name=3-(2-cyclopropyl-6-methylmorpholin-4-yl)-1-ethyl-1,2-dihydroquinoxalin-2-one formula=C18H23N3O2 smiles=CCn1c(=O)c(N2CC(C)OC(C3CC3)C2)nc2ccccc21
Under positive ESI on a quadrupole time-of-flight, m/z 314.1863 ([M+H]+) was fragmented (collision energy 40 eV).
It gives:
{119.061, 10.8};{147.056, 12.1};{161.059, 44.8};{161.072, 15.0};{162.068, 14.7};{175.087, 62.1};{185.072, 27.7};{189.091, 41.8};{202.098, 100.0};{213.103, 12.6};{230.130, 61.7}
Ion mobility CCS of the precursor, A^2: 176.3
